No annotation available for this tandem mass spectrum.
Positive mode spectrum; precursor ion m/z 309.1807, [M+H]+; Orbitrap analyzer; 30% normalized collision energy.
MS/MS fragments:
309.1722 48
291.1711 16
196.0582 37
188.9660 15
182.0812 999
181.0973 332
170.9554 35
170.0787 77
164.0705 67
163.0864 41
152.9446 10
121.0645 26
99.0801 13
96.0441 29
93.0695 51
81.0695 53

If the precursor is [M+H]+, then M = 309.1807 - 1.0073 = 308.1734 Da.
Accurate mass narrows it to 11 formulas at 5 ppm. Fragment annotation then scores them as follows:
C14H26F2N2OS +0.1 ppm, 64%
C16H24N2O4 -0.6 ppm, 89%
C11H25ClN6O2 +2.2 ppm, 59%
C10H25N6O3P +2.8 ppm, 8%
C9H24N8O2S -2.8 ppm, 9%
m/z 181.0973 -> C9H13N2O2+ (from C16H24N2O4); no match within C14H26F2N2OS.
The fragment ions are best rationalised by C16H24N2O4 (delta -0.6 ppm, RDBE 6).
With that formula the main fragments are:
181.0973 C9H13N2O2+, loss of C7H12O2
164.0705 C9H10NO2+, loss of C7H15NO2
163.0864 C9H11N2O+, loss of C7H14O3
93.0695 C7H9+, loss of C9H16N2O4
81.0695 C6H9+, loss of C10H16N2O4
Best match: CCc1[nH]c(=O)c(C(=O)NC2(CCO)CCOCC2)cc1C [C16H24N2O4]
A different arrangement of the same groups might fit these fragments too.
